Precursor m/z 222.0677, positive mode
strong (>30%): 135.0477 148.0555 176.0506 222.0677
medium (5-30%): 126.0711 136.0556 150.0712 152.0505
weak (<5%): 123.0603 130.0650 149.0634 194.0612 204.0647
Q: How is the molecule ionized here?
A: [M+H]+
Q: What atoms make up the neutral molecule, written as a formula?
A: C10H8FN3O2
Q: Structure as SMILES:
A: c1(F)cc(C)cc(-n2cc(C(=O)O)nn2)c1
Q: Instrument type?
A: Orbitrap ID-X
Q: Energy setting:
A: 20% (normalized)
